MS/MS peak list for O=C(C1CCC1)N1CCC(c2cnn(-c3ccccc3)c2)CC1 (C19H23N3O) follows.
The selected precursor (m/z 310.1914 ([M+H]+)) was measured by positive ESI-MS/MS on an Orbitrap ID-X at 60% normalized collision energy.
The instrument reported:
S (> 30 %):
55.0539	84.0803
M (5–30 %):
55.0175	56.0492	138.0909	145.0756	228.1496
W (≤ 5 %):
42.0336	44.0493	58.0648	82.0647	171.0915
